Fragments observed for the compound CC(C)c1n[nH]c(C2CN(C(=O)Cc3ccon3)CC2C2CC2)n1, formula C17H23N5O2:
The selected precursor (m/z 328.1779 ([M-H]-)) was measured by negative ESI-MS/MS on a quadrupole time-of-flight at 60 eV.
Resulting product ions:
m/z | 108.057 | 109.063 | 123.081 | 124.088 | 136.089 | 149.084 | 149.095 | 160.088 | 161.096 | 163.112 | 174.104 | 176.119 | 188.109 | 203.131 | 217.146 | 219.162
rel. int. | 3 | 5 | 4 | 3 | 6 | 4 | 2 | 38 | 9 | 3 | 17 | 100 | 3 | 11 | 3 | 22
label | C5H6N3- | - | C8H11O- | C6H10N3- | C7H10N3- | C7H9N4- | - | C9H10N3- | - | - | C10H12N3- | C10H14N3- | - | C11H15N4- | C12H17N4- | C12H19N4-
Ion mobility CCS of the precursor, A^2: 193.4
